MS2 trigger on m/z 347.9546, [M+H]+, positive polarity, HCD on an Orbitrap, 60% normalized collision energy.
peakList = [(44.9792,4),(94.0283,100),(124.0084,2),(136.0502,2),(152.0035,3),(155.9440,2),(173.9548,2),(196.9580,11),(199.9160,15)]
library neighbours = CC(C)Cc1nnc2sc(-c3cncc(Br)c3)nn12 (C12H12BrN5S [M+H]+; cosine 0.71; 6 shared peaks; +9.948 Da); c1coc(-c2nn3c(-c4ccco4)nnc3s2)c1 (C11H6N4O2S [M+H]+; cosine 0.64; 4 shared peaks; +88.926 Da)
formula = C12H6BrN5OS
smiles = Brc1cncc(-c2nn3c(-c4ccco4)nnc3s2)c1
